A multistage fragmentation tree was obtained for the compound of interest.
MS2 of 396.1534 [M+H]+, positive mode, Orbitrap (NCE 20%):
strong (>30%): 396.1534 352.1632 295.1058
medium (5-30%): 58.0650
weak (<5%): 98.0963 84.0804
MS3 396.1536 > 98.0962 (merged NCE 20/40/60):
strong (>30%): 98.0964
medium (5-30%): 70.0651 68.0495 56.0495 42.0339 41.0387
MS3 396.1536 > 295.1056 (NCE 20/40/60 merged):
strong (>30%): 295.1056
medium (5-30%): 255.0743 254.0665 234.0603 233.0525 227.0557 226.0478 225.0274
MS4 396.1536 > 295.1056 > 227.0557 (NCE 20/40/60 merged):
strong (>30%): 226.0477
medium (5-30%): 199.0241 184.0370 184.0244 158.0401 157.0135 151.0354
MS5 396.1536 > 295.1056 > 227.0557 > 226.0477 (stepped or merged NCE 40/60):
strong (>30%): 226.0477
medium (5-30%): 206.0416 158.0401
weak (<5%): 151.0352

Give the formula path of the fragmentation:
C19H21F3N3O3+ -(C13H9F3N2O3)-> C6H12N+
C19H21F3N3O3+ -(C4H7NO2)-> C15H14F3N2O+ -(C4H6N)-> C11H8F3NO+ -(H)-> C11H7F3NO+
1. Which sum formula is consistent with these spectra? C19H20F3N3O3
2. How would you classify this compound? Quinolines and derivatives / Quinoline carboxylic acids
3. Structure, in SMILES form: CC1CN(c2c(F)c(F)c3c(=O)c(C(=O)O)cn(C4CC4)c3c2F)CC(C)N1
4. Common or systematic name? Orbifloxacin
